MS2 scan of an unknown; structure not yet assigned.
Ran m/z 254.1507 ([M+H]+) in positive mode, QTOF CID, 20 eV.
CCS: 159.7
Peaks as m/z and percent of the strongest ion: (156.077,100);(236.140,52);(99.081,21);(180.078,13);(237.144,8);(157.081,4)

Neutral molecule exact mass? 253.1426. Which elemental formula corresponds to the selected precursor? C12H20N3O3+. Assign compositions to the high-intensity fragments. 236.140 C12H18N3O2+, 180.078 C8H10N3O2+, 156.077 C6H10N3O2+, 99.081 C6H11O+. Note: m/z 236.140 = C12H18N3O2+. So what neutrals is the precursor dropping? H2O (water) to 236.140. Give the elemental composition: C12H19N3O3. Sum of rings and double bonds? 5. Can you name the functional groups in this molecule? amide; pyrimidine. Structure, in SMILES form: Cn1cc(NC(=O)CC(C)(C)C)c(=O)n(C)c1=O.
